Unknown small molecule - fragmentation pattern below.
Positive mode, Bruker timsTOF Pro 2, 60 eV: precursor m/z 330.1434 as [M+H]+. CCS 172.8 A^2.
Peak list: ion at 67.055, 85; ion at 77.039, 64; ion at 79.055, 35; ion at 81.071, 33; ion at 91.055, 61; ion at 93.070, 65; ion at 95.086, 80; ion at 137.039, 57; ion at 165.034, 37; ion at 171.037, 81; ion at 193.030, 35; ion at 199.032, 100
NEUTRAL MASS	329.1351
PRECURSOR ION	C15H19F3N3O2+
FRAGMENTS	199.032 C8H5F2N2O2+; 95.086 C7H11+; 93.070 C7H9+; 91.055 C7H7+; 67.055 C5H7+
FORMULA	C15H18F3N3O2
RDBE	7
GROUPS	methoxy, urea, pyridine, pyrrolidine, trifluoromethyl
SMILES	COc1ccc(NC(=O)N2CCC(C3CC3)C2)c(C(F)(F)F)n1
